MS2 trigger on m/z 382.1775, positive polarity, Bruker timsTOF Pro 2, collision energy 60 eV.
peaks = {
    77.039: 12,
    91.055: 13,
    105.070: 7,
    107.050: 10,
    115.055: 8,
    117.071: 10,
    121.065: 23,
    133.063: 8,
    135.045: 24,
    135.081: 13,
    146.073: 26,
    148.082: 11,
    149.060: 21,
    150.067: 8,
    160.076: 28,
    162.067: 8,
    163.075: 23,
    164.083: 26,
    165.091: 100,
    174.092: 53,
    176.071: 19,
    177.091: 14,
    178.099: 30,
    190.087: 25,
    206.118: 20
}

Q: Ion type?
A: [M+H]+
Q: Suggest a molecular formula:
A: C21H23N3O4
Q: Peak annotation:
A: 178.099 C9H12N3O+; 174.092 C11H12NO+; 165.091 C10H13O2+; 160.076 C10H10NO+; 146.073 C8H8N3+
Q: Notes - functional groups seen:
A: methoxy, tertiary amine, benzene ring
Q: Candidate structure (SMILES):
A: COc1ccc(-c2nc(CN3CCc4cc(OC)c(OC)cc4C3)no2)cc1
